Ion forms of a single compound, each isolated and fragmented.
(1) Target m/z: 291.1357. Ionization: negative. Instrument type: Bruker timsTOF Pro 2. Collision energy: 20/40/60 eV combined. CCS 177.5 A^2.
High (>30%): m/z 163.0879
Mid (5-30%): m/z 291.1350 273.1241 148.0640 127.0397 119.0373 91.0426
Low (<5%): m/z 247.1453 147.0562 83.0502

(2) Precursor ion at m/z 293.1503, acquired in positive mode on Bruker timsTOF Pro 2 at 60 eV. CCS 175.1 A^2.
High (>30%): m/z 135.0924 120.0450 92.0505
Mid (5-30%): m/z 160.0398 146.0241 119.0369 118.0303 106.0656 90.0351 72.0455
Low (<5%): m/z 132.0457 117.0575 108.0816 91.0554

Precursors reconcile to 292.1430 from 291.1357 as [M-H]-; 292.1430 from 293.1503 as [M+H]+.
FORMULA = C15H20N2O4
FRAGMENTS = from the [M-H]- precursor, 163.0879 C9H11N2O-, 148.0640 C8H8N2O-, 127.0397 C6H7O3-, 119.0373 C7H5NO-, 91.0426 C6H5N-
NAME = 3-{[4-(dimethylcarbamoyl)phenyl]carbamoyl}-2,2-dimethylpropanoic acid
SMILES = CN(C)C(=O)c1ccc(NC(=O)CC(C)(C)C(=O)O)cc1
